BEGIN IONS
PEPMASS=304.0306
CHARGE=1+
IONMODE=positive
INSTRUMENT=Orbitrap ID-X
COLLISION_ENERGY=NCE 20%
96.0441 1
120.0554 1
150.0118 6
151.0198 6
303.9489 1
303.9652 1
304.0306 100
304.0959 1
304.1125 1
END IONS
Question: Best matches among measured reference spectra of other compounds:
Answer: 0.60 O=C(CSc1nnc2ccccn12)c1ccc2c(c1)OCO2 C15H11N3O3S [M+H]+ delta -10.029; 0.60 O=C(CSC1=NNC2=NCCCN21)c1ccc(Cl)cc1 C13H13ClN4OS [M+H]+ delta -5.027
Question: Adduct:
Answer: [M+H]+
Question: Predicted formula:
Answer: C14H10ClN3OS
Question: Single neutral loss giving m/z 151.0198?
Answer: C8H6ClO
Question: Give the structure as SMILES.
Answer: O=C(CSc1nnc2ccccn12)c1ccc(Cl)cc1
